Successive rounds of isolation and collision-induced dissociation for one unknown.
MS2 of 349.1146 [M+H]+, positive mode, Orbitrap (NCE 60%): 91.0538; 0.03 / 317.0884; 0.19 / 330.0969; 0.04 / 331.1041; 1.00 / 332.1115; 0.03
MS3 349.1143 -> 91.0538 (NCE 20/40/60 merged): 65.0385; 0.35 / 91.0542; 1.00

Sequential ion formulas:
C21H15F2N2O+ -(C14H8F2N2O)-> C7H7+
FORMULA: C21H14F2N2O
SMILES: Cc1ccccc1-c1c2nccc(-c3ccc(F)cc3F)c2cc[n+]1[O-]
NAME: p38 MAPK-IN-1
